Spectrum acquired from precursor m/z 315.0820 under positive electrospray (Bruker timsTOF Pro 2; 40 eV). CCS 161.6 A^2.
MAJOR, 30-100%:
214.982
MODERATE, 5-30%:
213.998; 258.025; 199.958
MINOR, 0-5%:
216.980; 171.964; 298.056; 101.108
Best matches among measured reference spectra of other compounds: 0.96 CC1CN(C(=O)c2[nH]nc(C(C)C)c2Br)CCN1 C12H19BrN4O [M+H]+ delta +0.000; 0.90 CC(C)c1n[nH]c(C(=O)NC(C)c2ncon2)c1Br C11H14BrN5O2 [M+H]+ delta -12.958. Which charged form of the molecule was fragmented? [M+H]+. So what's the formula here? C12H19BrN4O. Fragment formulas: 258.025 C9H13BrN3O+, 214.982 C7H8BrN2O+, 213.998 C7H9BrN3+. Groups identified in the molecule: amide, secondary amine, piperazine, pyrazole, aryl bromide. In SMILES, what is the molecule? CC(C)c1n[nH]c(C(=O)N2CCNCC2C)c1Br.
